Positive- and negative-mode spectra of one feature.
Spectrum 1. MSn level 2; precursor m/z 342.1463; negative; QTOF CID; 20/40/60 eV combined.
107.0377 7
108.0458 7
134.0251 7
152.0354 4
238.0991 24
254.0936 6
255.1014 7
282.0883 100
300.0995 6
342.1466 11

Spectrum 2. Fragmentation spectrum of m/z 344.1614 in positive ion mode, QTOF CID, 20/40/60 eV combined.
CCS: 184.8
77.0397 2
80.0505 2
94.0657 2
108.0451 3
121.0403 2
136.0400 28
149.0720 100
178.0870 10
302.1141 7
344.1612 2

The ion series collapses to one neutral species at 343.1536 from 342.1463 as [M-H]-, 343.1541 from 344.1614 as [M+H]+.
- Elemental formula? C18H21N3O4
- What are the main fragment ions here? from the [M+H]+ precursor, 302.1141 C15H16N3O4+, 178.0870 C10H12NO2+, 149.0720 C8H9N2O+, 136.0400 C7H6NO2+, 108.0451 C6H6NO+
- Structure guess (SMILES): CC(C)Oc1ccc(C(=O)O)cc1NC(=O)c1n[nH]c2c1CCCC2
